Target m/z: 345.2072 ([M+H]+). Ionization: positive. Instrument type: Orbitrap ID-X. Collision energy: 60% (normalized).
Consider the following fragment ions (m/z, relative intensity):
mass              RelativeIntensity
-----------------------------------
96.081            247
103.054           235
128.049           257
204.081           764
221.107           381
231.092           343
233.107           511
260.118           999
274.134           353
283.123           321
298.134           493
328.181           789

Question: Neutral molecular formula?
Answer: C22H24N4
Question: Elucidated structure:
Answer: NCC1CCN(c2cnc(-c3ccccc3)c(-c3ccccc3)n2)CC1
Question: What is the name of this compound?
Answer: 1-(5,6-DIPHENYL-2-PYRAZINYL)-4-PIPERIDINEMETHANAMINE
